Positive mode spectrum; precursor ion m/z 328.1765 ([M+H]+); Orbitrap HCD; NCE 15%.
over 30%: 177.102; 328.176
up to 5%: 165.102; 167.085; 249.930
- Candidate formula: C17H21N5O2
- Structural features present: amide, pyridine, morpholine, pyrimidine
- 2D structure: Cc1ncnc(C(=O)NCc2ccc(N3CCOCC3)nc2)c1C
